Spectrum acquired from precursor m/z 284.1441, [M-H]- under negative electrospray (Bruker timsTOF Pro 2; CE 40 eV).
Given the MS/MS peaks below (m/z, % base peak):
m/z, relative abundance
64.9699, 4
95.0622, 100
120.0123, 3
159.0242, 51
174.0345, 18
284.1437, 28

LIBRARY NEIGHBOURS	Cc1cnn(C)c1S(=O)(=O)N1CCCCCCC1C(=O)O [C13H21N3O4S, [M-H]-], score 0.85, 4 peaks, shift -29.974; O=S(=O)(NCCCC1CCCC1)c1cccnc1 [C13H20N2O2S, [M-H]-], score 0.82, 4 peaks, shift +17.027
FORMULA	C13H23N3O2S
FRAGMENTS	174.0345 C5H8N3O2S-; 120.0123 C3H6NO2S-; 95.0622 C5H7N2-; 64.9699 HO2S-
RDBE	4
SMILES	C1(CNS(=O)(=O)c2cn(C)nc2C)CCCCCC1
